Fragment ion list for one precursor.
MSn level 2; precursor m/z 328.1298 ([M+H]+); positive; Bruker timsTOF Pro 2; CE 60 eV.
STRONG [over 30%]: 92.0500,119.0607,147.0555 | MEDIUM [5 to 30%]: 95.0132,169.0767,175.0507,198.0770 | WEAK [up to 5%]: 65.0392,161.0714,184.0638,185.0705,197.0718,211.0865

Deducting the [M+H]+ adduct from the precursor gives 328.1298 - 1.0073 = 327.1225 Da.
Considering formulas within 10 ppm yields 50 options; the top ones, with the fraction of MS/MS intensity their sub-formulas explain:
C10H17N9O2S -0.2 ppm, 100%
C17H17N3O4 +1.9 ppm, 100%
C15H22NO5P -3.2 ppm, 100%
Candidate C17H17N3O4 preferred (+1.9 ppm, RDBE 11); candidates such as C10H17N9O2S achieve the same coverage only with more heteroatom kinds.
Major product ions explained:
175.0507 C9H7N2O2+, loss of C8H11NO2
147.0555 C8H7N2O+, loss of C9H11NO3
119.0607 C7H7N2+, loss of C10H11NO4
95.0132 C5H3O2+, loss of C12H15N3O2
92.0500 C6H6N+, loss of C11H12N2O4
The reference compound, Cn1c(=O)[nH]c2ccc(C(=O)N3CCOC(c4ccco4)C3)cc21, has the formula C17H17N3O4.
